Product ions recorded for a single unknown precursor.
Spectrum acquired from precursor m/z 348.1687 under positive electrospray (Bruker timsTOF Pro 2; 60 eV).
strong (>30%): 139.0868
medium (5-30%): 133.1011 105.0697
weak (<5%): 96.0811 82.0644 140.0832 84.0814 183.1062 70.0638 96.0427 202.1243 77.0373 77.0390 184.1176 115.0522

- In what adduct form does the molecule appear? [M+Na]+
- What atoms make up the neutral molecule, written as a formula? C19H23N3O2
- Functional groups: amide, lactam, benzene ring
- Compound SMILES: CCc1[nH]ccc1C(=O)NCC1CC(=O)N(C)C1c1ccccc1
